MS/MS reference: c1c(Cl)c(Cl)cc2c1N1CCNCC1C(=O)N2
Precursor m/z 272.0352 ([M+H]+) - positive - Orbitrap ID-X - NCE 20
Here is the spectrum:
{"MZ": [272.0353, 244.0404, 200.9982, 199.9904, 198.9825, 58.0650], "relInt": [100, 43, 2, 2, 3, 37]}
